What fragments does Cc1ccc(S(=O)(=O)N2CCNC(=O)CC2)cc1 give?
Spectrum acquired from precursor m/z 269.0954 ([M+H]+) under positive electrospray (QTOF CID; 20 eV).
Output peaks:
91.0546 11 C7H7+
97.0764 20 C5H9N2+
98.0605 100 C5H8NO+
139.0210 24 C7H7OS+
155.0165 15 C7H7O2S+
168.0479 5 C8H10NOS+
198.0595 34 C9H12NO2S+
209.0746 2 C10H13N2OS+
215.0855 46 C9H15N2O2S+
227.0855 76 C10H15N2O2S+
251.0849 14 C12H15N2O2S+
252.0693 7 C12H14NO3S+
269.0950 60 C12H17N2O3S+
Ion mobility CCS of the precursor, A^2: 160.1
